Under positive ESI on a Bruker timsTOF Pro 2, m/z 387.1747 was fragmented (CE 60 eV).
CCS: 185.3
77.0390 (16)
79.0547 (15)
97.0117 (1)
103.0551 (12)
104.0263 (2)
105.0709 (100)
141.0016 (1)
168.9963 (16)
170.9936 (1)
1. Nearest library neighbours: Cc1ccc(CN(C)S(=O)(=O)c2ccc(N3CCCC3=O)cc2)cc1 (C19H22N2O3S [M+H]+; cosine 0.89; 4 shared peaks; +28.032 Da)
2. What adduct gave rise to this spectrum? [M+H]+
3. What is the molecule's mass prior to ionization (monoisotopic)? 386.1664
4. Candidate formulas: C21H26N2O3S (+2.6 ppm), C24H22F4 (+4.3 ppm), C17H30Cl2F2N2O (-7.5 ppm), C21H23FN2O4 (+8.4 ppm); 99 CHNOPSFCl formulas within 10 ppm
5. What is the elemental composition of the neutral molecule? C21H26N2O3S
6. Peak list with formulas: 168.9963 C7H5O3S+, 105.0709 C8H9+, 103.0551 C8H7+, 79.0547 C6H7+, 77.0390 C6H5+
7. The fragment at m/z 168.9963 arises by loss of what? C14H22N2
8. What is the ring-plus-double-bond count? 10
9. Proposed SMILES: CCS(=O)(=O)c1ccccc1C(=O)N1CCN(Cc2ccccc2C)CC1
